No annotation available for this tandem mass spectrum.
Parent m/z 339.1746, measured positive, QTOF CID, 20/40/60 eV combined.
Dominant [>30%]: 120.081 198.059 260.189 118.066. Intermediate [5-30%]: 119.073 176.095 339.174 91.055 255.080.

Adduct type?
[M+H]+
Precursor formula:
C17H27N2O3S+
Assign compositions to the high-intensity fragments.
260.189 C16H24N2O+; 198.059 C9H12NO2S+; 120.081 C8H10N+; 119.073 C8H9N+; 118.066 C8H8N+
Give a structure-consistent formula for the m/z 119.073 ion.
C8H9N+
Which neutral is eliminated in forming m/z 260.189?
CH3O2S
State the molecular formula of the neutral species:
C17H26N2O3S
Structure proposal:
Cc1ccccc1N(CC(=O)N1CC(C)(C)C1(C)C)S(C)(=O)=O
